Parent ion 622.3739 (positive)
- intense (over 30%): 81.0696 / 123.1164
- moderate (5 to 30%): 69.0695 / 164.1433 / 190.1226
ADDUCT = [M+H-H2O]+
NEUTRAL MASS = 639.3771
FORMULA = C37H53NO8
RDBE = 12
NAME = Moxidectin
SMILES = CON=C1CC2(CC3CC(CC=C(C)CC(C)C=CC=C4COC5C(O)C(C)=CC(C(=O)O3)C45O)O2)OC(C(C)=CC(C)C)C1C
INSTRUMENT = Orbitrap ID-X
COLLISION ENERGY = NCE 30%
